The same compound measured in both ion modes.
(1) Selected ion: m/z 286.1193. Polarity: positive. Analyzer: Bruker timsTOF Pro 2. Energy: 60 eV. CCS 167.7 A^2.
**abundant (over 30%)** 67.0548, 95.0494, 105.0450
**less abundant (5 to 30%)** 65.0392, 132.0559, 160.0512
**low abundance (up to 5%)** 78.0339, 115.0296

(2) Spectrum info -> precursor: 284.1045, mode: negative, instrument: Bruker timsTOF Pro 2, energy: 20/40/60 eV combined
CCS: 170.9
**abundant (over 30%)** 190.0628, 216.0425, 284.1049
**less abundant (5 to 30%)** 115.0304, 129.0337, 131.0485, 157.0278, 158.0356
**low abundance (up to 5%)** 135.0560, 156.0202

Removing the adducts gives 285.1120 from 286.1193 as [M+H]+; 285.1118 from 284.1045 as [M-H]-.
Q: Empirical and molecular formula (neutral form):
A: C15H15N3O3
Q: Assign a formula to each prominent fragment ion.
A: from the [M-H]- precursor, 216.0425 C10H6N3O3-; 190.0628 C9H8N3O2-; 158.0356 C8H4N3O-; 156.0202 C8H2N3O-; 115.0304 C7H3N2-
Q: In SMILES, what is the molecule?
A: O=C(Nc1nc2c(C(=O)OC)cccc2[nH]1)C1=CCCC1
